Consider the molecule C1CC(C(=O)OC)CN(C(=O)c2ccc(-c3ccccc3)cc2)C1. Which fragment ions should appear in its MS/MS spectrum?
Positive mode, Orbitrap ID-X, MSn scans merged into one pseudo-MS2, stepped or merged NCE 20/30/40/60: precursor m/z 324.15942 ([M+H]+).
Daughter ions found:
intense (>30%) | 152.06183; 153.06975; 181.06475
moderate (5-30%) | 126.04620; 151.05405; 169.06470; 324.15843
